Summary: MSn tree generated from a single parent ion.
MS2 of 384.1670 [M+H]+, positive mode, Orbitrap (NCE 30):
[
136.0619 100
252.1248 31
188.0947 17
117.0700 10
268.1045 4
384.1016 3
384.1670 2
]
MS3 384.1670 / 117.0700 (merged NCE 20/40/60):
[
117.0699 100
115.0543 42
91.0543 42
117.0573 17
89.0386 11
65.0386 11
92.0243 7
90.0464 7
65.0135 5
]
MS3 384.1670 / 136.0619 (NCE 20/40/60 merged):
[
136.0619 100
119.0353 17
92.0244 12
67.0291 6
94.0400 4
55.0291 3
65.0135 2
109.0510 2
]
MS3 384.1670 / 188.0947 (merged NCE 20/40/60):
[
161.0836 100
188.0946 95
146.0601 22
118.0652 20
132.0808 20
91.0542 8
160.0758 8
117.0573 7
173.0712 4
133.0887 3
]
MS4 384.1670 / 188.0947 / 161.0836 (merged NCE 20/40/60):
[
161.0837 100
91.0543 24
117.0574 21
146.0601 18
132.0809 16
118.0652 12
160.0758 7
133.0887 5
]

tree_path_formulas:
C19H22N5O4+, minus C10H13N5O4 gives C9H9+
C19H22N5O4+, minus C14H16O4 gives C5H6N5+
Which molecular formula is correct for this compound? C19H21N5O4
To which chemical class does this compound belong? Purine nucleosides
2D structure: OCC1OC(n2cnc3c(NC4CCc5ccccc54)ncnc32)C(O)C1O
